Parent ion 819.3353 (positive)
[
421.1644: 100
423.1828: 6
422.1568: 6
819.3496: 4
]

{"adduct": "[2M+Na]+", "formula": "C24H22N4O2", "instrument": "Bruker timsTOF Pro 2", "collision_energy": "20 eV", "ccs": "289.5"}
